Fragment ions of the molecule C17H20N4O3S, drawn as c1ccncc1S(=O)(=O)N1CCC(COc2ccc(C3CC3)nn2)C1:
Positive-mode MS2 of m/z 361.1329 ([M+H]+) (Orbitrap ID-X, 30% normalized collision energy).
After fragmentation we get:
abundant [30-100%] | 171.0221 [C6H7N2O2S+],225.0691 [C10H13N2O2S+]
less abundant [5-30%] | 78.0337 [C5H4N+],82.0649 [C5H8N+],83.0727 [C5H9N+],137.0707 [C7H9N2O+],141.9955 [C5H4NO2S+],361.1322 [C17H21N4O3S+]
